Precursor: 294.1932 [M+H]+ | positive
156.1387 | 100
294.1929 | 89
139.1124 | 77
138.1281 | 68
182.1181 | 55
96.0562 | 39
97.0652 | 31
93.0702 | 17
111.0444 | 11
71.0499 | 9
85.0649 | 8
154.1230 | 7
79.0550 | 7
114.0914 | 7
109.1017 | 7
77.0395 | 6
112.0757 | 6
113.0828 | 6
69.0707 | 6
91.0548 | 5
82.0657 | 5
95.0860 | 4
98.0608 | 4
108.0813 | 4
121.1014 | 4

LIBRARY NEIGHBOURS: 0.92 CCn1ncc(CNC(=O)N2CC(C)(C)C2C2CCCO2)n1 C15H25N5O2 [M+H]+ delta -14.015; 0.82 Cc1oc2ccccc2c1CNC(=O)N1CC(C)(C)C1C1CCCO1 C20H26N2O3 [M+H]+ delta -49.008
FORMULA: C14H23N5O2
PRECURSOR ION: C14H24N5O2+
SMILES: Cn1ncc(CNC(=O)N2CC(C)(C)C2C2CCCO2)n1
INSTRUMENT: Bruker timsTOF Pro 2
COLLISION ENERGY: 20/40/60 eV combined
CCS: 171.8
